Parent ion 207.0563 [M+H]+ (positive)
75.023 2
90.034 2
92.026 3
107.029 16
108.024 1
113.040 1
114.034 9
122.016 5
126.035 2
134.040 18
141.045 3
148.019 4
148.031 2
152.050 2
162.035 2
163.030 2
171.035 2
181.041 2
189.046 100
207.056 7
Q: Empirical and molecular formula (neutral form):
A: C10H7FN2O2
Q: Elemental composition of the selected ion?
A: C10H8FN2O2+
Q: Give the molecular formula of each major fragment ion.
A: 189.046 C10H6FN2O+; 141.045 C9H5N2+; 122.016 C7H3FO+; 107.029 C7H4F+
Q: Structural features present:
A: carboxylic acid; benzene ring; pyrazole; aryl fluoride
Q: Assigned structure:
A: n1cccn1-c1cccc(F)c1C(=O)O
Q: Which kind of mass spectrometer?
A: Orbitrap ID-X
Q: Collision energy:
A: stepped or merged NCE 15/20/60
